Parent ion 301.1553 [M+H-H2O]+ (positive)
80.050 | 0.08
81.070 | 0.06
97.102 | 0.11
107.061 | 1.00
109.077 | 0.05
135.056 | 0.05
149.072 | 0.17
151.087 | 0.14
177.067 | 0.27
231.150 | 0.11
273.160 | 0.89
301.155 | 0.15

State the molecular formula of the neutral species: C17H22N2O4
Which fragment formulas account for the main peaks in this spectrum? 273.160 C16H21N2O2+; 231.150 C14H19N2O+; 177.067 C9H9N2O2+; 151.087 C8H11N2O+; 149.072 C8H9N2O+; 107.061 C6H7N2+; 97.102 C7H13+; 81.070 C6H9+
Annotated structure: CC(=O)Nc1ccc(NC(=O)CC2(C(=O)O)CCCCC2)cc1
Name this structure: 1-{[(4-acetamidophenyl)carbamoyl]methyl}cyclohexane-1-carboxylic acid
Instrument: Bruker timsTOF Pro 2
Collision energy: stepped 20/40/60 eV
CCS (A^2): 178.4
